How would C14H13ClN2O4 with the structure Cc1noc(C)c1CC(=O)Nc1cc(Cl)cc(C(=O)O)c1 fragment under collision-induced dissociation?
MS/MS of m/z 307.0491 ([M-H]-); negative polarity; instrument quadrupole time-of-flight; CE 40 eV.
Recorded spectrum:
low (<5%) | 57.0570
mid (5-30%) | 83.0501	199.0877 [C12H11N2O-]
high (>30%) | 110.0600 [C6H8NO-]	227.0832 [C13H11N2O2-]
